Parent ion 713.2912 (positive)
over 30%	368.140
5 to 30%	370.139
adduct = [2M+Na]+
neutral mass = 345.1511
formula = C18H23N3O2S
instrument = Bruker timsTOF Pro 2
collision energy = 20/40/60 eV combined
ccs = 252.8
